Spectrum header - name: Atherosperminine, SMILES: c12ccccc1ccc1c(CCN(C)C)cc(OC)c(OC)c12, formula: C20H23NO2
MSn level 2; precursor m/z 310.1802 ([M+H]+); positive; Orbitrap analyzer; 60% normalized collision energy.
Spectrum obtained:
58.0649, 46; 179.0854, 16; 191.0853, 17; 203.0853, 15; 207.0803, 24; 218.0726, 13; 219.0804, 36; 221.0596, 11; 221.0961, 15; 234.1038, 46; 235.0753, 100; 250.0986, 29
